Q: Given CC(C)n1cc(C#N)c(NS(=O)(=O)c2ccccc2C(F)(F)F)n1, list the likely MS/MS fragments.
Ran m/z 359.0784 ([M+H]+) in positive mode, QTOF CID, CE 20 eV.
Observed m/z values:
30-100%: 277.0193 [C11H6FN4O2S+], 297.0255 [C11H7F2N4O2S+], 317.0320 [C11H8F3N4O2S+], 359.0792 [C14H14F3N4O2S+] | 5-30%: 149.0827 [C7H9N4+], 190.9973 [C7H5F2O2S+], 319.0669 [C14H12FN4O2S+]
